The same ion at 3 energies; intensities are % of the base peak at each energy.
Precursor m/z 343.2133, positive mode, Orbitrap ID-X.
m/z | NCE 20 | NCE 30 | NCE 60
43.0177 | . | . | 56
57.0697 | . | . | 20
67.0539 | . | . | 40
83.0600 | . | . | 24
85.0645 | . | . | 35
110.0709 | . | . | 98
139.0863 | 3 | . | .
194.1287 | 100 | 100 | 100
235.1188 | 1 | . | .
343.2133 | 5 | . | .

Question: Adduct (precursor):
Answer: [M+H]+
Question: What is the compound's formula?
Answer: C19H26N4O2
Question: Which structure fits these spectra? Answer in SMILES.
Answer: Cc1ccc(NC(=O)C(C)Nc2cnn(CC3CCCO3)c2)cc1C
